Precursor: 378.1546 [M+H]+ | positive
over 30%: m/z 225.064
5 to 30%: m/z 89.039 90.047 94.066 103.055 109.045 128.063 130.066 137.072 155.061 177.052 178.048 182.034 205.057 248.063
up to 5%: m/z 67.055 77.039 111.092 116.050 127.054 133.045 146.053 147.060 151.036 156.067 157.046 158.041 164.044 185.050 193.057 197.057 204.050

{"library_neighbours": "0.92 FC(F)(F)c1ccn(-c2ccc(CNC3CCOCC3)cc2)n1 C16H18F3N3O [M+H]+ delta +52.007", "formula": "C18H18F3N5O", "precursor_ion": "C18H19F3N5O+", "fragments": "248.063 C12H8F2N3O+, 225.064 C11H8F3N2+, 205.057 C11H7F2N2+, 137.072 C7H9N2O+, 116.050 C8H6N+, 94.066 C6H8N+, 89.039 C7H5+, 67.055 C5H7+", "groups": "nitrile; urea; benzene ring; piperidine; pyrazole; trifluoromethyl", "smiles": "N#CC1CCN(C(=O)NCc2ccc(-n3ccc(C(F)(F)F)n3)cc2)CC1", "instrument": "Bruker timsTOF Pro 2", "collision_energy": "60 eV", "ccs": "178.1"}
